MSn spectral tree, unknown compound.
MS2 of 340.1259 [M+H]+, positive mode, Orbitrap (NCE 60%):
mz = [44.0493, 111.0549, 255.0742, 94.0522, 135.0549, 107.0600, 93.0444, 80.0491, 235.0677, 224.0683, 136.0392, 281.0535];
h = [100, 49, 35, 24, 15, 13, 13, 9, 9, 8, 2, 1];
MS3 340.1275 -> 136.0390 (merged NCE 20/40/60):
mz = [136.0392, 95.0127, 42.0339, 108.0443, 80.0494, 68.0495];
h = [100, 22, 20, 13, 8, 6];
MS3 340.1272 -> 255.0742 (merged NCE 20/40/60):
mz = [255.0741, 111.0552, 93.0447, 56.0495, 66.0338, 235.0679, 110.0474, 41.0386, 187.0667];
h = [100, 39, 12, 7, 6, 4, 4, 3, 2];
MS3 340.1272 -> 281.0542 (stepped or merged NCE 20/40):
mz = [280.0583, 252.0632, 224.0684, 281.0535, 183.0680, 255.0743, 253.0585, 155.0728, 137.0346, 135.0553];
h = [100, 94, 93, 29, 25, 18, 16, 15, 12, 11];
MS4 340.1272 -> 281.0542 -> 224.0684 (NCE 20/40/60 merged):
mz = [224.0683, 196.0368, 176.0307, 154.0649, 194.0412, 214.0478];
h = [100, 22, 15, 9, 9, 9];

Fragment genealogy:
C16H17F3N3O2+ -(C9H11F3N2)-> C7H6NO2+
C16H17F3N3O2+ -(C4H7NO)-> C12H10F3N2O+
C16H17F3N3O2+ -(C3H9N)-> C13H8F3N2O2+
Based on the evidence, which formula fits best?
C16H16F3N3O2
Compound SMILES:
CC(N)CC(=O)Nc1ccc(Oc2ccc(C(F)(F)F)cc2)nc1
